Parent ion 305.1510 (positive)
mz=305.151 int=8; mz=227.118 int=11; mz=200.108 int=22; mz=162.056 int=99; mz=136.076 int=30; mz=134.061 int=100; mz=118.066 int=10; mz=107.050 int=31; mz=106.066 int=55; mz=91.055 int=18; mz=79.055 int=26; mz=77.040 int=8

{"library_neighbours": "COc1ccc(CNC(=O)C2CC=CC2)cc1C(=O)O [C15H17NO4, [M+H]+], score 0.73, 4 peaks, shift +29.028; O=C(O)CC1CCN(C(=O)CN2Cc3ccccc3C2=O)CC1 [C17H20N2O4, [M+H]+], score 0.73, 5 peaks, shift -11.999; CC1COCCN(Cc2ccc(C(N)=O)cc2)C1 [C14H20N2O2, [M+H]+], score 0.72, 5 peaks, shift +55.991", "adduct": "[M+H]+", "formula": "C16H20N2O4", "precursor_ion": "C16H21N2O4+", "fragments": "227.118 C14H15N2O+; 162.056 C9H8NO2+; 136.076 C8H10NO+; 134.061 C8H8NO+; 107.050 C7H7O+; 106.066 C7H8N+; 91.055 C7H7+; 79.055 C6H7+", "groups": "carboxylic acid; amide; pyridine; piperidine", "smiles": "C1CC(CC(=O)O)CCN1C(=O)c1cc(C2CC2)[nH]c(=O)c1", "name": "2-[1-(6-cyclopropyl-2-oxo-1,2-dihydropyridine-4-carbonyl)piperidin-4-yl]acetic acid", "instrument": "Bruker timsTOF Pro 2", "collision_energy": "40 eV"}
